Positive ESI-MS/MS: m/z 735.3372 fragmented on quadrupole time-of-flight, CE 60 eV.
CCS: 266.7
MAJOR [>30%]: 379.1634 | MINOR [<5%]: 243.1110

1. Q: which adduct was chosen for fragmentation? [2M+Na]+
2. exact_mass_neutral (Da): 356.1736
3. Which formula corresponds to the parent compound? C20H24N2O4
4. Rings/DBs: 10
5. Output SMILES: COc1ccc2c(c1)OCCN(C(=O)c1coc(C3CCCCC3)n1)C2
